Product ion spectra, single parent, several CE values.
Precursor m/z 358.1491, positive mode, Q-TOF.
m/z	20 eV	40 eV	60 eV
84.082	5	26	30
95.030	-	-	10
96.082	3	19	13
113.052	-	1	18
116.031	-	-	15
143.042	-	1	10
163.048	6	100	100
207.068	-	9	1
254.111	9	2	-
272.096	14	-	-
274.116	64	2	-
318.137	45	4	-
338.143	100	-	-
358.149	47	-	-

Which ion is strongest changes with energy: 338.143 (C15H18F2N5O2+) at the low end, 163.048 (C6H6F3N2+) at the high end.
1. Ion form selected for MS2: [M+H]+
2. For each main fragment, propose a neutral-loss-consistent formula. 338.143 C15H18F2N5O2+; 318.137 C15H17FN5O2+; 274.116 C12H15F3N3O+; 163.048 C6H6F3N2+; 96.082 C6H10N+; 84.082 C5H10N+
3. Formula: C15H18F3N5O2
4. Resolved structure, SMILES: Cc1cn(CC(=O)NC2CCCC2Oc2cn[nH]c2)nc1C(F)(F)F
